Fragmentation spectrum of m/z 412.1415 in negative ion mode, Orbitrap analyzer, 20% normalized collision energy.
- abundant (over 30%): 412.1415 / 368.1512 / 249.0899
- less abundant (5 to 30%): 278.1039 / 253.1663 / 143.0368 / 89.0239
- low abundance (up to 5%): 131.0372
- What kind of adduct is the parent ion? [M-H]-
- Candidate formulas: C23H19N5O3 (0.0 ppm), C14H27F4NO6S (-1.8 ppm), C19H23F3N3O2P (+1.9 ppm); 70 CHNOPSFCl formulas within 5 ppm
- Formula: C23H19N5O3
- Looking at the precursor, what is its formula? C23H18N5O3-
- Name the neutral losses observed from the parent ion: CO2 (carbon dioxide) to 368.1512
- Structure, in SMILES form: O=C(O)c1ccc(Cn2cc(-c3ccc(C(=O)NCc4cccnc4)cc3)nn2)cc1
- What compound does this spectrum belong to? 4-((4-(4-((Pyridin-3-ylmethyl)carbamoyl)phenyl)-1H-1,2,3-triazol-1-yl)methyl)benzoic acid
